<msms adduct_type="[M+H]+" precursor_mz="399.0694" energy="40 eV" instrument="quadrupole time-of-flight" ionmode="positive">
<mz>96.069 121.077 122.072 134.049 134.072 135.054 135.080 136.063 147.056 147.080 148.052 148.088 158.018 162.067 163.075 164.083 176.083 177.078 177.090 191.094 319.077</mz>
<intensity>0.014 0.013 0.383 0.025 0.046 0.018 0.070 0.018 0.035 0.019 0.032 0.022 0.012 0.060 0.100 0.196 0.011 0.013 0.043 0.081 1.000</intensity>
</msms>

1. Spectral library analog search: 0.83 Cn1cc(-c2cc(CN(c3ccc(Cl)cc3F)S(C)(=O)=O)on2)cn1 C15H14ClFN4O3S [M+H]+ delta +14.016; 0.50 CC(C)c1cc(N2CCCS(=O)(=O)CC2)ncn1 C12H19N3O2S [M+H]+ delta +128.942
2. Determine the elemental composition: C16H16ClFN4O3S
3. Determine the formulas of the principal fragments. 319.077 C15H13ClFN4O+
4. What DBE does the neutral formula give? 10
5. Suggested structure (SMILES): Cc1c(-c2cc(CN(c3ccc(Cl)cc3F)S(C)(=O)=O)on2)cnn1C
